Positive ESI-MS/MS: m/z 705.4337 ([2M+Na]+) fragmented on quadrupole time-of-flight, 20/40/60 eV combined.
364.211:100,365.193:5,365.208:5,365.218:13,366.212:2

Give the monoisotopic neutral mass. 341.2216. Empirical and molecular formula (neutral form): C19H27N5O. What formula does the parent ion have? C38H54N10NaO2+.
